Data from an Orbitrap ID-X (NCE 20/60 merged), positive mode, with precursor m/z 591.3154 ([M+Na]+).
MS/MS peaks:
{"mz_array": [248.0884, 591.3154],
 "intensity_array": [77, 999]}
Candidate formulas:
C31H44N4O6 (+0.2 ppm), C31H52O5S2 (+1.0 ppm), C32H42F6N2 (+1.7 ppm), C26H45ClF4N6O (-3.1 ppm), C29H55ClFO3PS (-3.6 ppm); 121 CHNOPSFCl formulas within 5 ppm
Which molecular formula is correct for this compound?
C31H44N4O6
Notes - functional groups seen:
lactam, ketone, benzene ring, piperidine, epoxide
Molecular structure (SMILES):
CC(C)CC1NC(=O)C(Cc2ccccc2)NC(=O)C(CCCCCC(=O)C2CO2)NC(=O)C2CCCCN2C1=O
